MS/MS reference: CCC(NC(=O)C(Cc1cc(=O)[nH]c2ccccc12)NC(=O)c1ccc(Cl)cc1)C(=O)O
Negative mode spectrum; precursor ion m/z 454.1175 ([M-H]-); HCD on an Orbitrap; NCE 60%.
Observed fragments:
abundant: [170.0599	172.0754]
less abundant: [41.9980	102.0553	142.0651	144.0443	157.0521	158.0597	169.0518	197.0461	198.0546	212.1064]
low abundance: [182.0595	227.1175]
